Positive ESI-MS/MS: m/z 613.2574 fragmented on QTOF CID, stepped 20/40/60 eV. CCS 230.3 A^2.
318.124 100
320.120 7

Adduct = [2M+Na]+
Neutral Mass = 295.1339
Formula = C16H22ClNO2
